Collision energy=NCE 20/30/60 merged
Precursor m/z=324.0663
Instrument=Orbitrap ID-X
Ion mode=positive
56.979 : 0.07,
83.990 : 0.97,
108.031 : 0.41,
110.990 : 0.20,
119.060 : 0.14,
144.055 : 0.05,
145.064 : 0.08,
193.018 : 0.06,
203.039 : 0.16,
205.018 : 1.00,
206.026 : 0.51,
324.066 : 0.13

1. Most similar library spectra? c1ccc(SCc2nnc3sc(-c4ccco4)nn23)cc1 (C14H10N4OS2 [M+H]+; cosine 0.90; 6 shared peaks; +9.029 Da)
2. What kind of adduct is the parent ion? [M+H]+
3. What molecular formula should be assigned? C14H9N7OS
4. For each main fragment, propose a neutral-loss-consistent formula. 206.026 C8H6N4OS+, 205.018 C8H5N4OS+, 193.018 C7H5N4OS+
5. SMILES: c1coc(-c2nn3c(Cn4nnc5ccccc54)nnc3s2)c1
